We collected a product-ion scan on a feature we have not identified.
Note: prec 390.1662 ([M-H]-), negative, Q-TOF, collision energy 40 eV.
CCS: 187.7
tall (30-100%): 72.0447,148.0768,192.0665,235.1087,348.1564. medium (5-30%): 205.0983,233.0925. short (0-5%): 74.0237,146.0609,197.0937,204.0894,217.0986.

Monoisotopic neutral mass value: 391.1743
Formula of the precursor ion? C19H24N3O6-
Peak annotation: 348.1564 C17H22N3O5-, 235.1087 C12H15N2O3-, 233.0925 C12H13N2O3-, 205.0983 C11H13N2O2-, 192.0665 C10H10NO3-, 148.0768 C9H10NO-, 74.0237 C2H4NO2-, 72.0447 C3H6NO-
Formula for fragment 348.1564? C17H22N3O5-
What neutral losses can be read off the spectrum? C2H2O (ketene) to 348.1564
Hallmark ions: 74.0237 = glycinate
Deduce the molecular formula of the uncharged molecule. C19H25N3O6
Determine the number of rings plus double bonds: 9
List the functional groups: carboxylic acid; amide; benzene ring; morpholine
Structure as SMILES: CC(=O)N(CC(=O)O)CC1CN(C(=O)c2cccc(C(=O)N(C)C)c2)CCO1
